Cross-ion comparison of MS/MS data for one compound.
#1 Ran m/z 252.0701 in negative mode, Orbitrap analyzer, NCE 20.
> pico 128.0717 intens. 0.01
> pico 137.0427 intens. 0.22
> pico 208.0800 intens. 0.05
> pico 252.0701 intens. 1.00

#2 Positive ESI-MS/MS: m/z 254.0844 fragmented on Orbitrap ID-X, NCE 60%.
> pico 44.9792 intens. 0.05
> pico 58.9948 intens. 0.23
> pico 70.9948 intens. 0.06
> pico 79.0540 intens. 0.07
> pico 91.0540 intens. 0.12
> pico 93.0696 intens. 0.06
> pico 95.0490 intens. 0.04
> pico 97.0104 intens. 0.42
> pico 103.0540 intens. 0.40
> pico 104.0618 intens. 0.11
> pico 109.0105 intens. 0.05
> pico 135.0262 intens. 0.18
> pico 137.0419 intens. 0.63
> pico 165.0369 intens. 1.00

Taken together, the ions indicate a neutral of 253.0774 from 252.0701 as [M-H]-; 253.0771 from 254.0844 as [M+H]+.
{"formula": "C12H15NO3S", "fragments": "from the [M+H]+ precursor, 165.0369 C9H9OS+, 137.0419 C8H9S+, 135.0262 C8H7S+, 109.0105 C6H5S+, 97.0104 C5H5S+", "smiles": "CC(NC(=O)c1csc2c1CCCC2)C(=O)O"}
